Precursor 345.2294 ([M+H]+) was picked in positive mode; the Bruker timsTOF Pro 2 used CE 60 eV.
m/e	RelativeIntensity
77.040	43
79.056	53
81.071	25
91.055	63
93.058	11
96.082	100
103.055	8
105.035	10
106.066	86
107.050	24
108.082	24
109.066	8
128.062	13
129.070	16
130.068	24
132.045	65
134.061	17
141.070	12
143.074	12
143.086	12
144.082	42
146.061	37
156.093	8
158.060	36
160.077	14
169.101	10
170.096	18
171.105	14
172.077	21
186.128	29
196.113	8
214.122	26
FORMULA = C19H28N4O2
RDBE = 8
GROUPS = amide, primary amine, tertiary amine, benzene ring, pyrrolidine
SMILES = NC(=O)C1CCCN1Cc1cccc(NC(=O)C2CCCC(N)C2)c1
